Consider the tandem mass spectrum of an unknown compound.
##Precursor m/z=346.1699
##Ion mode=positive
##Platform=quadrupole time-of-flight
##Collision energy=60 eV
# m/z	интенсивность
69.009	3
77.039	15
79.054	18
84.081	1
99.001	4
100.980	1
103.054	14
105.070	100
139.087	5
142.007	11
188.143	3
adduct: [M+H]+
formula: C17H23N5OS
smiles: c1(CCN2CCC(NC(=O)Nc3nnc(C)s3)CC2)ccccc1
